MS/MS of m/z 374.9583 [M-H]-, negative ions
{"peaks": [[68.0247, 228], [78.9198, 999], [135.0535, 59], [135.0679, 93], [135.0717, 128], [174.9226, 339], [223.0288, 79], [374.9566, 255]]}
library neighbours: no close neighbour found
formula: C11H13BrN4O2S2
smiles: Cc1cc(S(=O)(=O)NC2CCCn3ncnc32)sc1Br
instrument: Bruker timsTOF Pro 2
collision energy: 40 eV
ccs: 173.2
